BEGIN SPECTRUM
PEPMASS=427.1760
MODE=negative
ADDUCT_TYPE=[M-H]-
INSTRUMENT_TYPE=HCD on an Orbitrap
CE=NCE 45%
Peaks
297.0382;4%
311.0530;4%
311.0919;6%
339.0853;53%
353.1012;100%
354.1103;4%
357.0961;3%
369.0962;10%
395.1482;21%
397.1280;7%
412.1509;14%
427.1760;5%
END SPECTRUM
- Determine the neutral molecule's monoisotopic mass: 428.1835
- Possible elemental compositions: C24H28O7 (-0.5 ppm), C15H30F2N6O2S2 (-1.6 ppm), C14H29FN6O6S (-4.8 ppm); 76 CHNOPSFCl formulas within 5 ppm
- Give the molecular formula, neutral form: C24H28O7
- Give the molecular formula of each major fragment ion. 395.1482 C23H23O6-; 353.1012 C20H17O6-; 339.0853 C19H15O6-
- Likely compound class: 1-benzopyrans
- Which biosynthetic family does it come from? Shikimates and Phenylpropanoids > Xanthones > Plant xanthones
- Which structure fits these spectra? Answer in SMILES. COc1c(O)cc2oc3cc(O)c(CC=C(C)C)c(O)c3c(=O)c2c1CCC(C)(C)O
- Record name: Garcinone d
- Known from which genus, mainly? Garcinia
